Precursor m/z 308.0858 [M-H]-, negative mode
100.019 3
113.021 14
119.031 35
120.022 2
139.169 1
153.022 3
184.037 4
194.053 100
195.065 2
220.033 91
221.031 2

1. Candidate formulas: C14H13F2N3O3 (+1.9 ppm), C18H16NO2P (+3.9 ppm), C8H14F2N7O2P (+5.2 ppm); 50 CHNOPSFCl formulas within 10 ppm
2. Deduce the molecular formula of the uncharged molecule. C14H13F2N3O3
3. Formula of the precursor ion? C14H12F2N3O3-
4. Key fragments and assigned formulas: 220.033 C10H4F2N3O-; 194.053 C9H6F2N3-; 113.021 C6H3F2-
5. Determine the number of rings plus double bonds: 9
6. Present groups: amide, benzene ring, pyrazole, aryl fluoride
7. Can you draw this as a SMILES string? O=C(Nc1cc(-c2c(F)cccc2F)[nH]n1)C1COCCO1
8. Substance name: N-[5-(2,6-difluorophenyl)-1H-pyrazol-3-yl]-1,4-dioxane-2-carboxamide
9. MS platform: Bruker timsTOF Pro 2
10. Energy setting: 60 eV
11. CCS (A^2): 172.5
